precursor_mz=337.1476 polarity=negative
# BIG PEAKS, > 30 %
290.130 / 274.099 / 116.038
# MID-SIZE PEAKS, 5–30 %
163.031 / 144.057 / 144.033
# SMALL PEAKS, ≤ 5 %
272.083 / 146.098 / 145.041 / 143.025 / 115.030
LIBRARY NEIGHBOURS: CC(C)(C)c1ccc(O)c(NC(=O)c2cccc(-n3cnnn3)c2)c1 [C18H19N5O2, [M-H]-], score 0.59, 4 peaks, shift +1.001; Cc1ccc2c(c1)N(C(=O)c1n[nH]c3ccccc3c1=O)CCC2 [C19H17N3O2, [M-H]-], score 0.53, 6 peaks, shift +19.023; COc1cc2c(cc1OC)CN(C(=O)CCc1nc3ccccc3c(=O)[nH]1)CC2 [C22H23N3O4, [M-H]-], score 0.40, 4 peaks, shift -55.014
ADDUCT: [M-H]-
FORMULA: C19H19FN4O
PRECURSOR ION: C19H18FN4O-
FRAGMENTS: 290.130 C18H16N3O-, 146.098 C10H12N-, 144.057 C8H6N3-
SMILES: n1(-c2ccc(C(=O)NCC(C)(C)c3ccccc3F)cc2)cnnc1
INSTRUMENT: Bruker timsTOF Pro 2
COLLISION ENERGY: 40 eV
CCS: 188.1
